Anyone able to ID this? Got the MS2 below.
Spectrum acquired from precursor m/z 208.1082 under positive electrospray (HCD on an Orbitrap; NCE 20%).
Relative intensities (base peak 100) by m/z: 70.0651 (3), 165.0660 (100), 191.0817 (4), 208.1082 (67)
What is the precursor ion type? [M+H]+
What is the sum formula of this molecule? C10H13N3O2
2D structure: O=C(O)c1ccc(N2CCNCC2)nc1
